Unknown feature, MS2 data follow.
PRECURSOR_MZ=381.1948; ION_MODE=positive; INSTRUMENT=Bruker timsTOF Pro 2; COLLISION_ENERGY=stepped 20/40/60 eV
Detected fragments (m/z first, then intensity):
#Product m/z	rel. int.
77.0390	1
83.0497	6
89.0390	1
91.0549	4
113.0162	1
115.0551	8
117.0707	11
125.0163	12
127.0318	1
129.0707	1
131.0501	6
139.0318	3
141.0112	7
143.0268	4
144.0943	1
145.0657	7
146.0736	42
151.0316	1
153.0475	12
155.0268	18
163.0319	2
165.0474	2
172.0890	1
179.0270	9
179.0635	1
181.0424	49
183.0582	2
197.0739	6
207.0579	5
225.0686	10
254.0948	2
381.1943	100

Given [M+H]+, one obtains M = 381.1948 - 1.0073 = 380.1875 Da.
10 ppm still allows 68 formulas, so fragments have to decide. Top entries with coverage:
C20H29ClN2O3 +2.2 ppm, 100%
C19H29N2O4P +2.7 ppm, 100%
C18H25FN4O4 +4.1 ppm, 100%
Candidates C20H29ClN2O3 and C19H29N2O4P explain the spectrum equally; C20H29ClN2O3 is correct (+2.2 ppm, RDBE 7).
Product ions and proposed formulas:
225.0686 C12H14ClO2+, loss of C8H16N2O
181.0424 C10H10ClO+, loss of C10H20N2O2
179.0270 C10H8ClO+, loss of C10H22N2O2
155.0268 C8H8ClO+, loss of C12H22N2O2
153.0475 C9H10Cl+, loss of C11H20N2O3
145.0657 C10H9O+, loss of C10H21ClN2O2
141.0112 C7H6ClO+, loss of C13H24N2O2
131.0501 C9H7O+, loss of C11H23ClN2O2
125.0163 C7H6Cl+, loss of C13H24N2O3; chlorobenzyl
Substructure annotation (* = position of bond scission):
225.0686 *Cc1cc(Cl)ccc1OCC1CCCO1
155.0268 *COc1ccc(Cl)cc1C*
125.0163 *Cc1cc(Cl)ccc1*
Our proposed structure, O=C(CNCc1cc(Cl)ccc1OCC1CCCO1)NC1CCCCC1, matches the formula C20H29ClN2O3.
